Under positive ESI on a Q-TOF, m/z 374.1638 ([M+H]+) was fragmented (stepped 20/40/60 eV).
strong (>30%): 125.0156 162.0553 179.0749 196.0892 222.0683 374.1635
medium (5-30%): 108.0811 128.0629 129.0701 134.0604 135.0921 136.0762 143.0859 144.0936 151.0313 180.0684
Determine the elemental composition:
C20H24ClN3O2
Structurally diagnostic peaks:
125.0156 = chlorobenzyl
Does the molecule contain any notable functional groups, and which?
amide, benzene ring, piperidine, aryl chloride
Assigned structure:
CCc1c(C(=O)N2CCC(c3ccc(Cl)cc3)CC2)[nH]c(C)c1C(N)=O
